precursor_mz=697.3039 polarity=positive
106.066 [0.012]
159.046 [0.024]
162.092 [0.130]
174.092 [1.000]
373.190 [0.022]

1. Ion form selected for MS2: [2M+H]+
2. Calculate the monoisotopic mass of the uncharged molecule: 348.1474
3. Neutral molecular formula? C21H20N2O3
4. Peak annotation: 174.092 C11H12NO+; 162.092 C10H12NO+
5. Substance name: N-{[4-(2-oxopyrrolidin-1-yl)phenyl]methyl}-2H-chromene-3-carboxamide
6. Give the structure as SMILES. C1CCN(c2ccc(CNC(=O)C3=Cc4ccccc4OC3)cc2)C1=O
7. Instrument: Bruker timsTOF Pro 2
8. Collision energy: 60 eV
9. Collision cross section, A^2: 251.9
